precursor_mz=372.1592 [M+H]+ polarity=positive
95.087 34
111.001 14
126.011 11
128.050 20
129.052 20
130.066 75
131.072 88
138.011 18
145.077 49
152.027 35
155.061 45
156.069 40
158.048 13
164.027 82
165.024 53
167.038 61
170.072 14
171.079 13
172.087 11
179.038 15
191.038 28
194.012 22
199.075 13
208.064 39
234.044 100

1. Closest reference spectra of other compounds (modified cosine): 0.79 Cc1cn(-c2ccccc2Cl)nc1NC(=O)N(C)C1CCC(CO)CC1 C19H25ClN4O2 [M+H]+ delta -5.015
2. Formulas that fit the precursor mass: C19H22ClN5O (+1.7 ppm), C18H22N5O2P (+2.2 ppm), C11H23F2N7O3S (-8.6 ppm), C10H23F2N9S2 (+9.0 ppm); 77 CHNOPSFCl formulas within 10 ppm
3. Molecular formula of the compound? C19H22ClN5O
4. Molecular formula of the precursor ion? C19H23ClN5O+
5. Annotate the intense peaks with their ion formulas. 234.044 C11H9ClN3O+; 208.064 C10H11ClN3+; 156.069 C10H8N2+; 155.061 C10H7N2+; 145.077 C9H9N2+
6. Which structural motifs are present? nitrile; urea; benzene ring; pyrazole; aryl chloride
7. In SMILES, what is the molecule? Cc1cc(NC(=O)NCC2CCC(C#N)CC2)nn1-c1ccccc1Cl
8. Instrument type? Bruker timsTOF Pro 2
9. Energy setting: 60 eV
10. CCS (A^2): 200.5
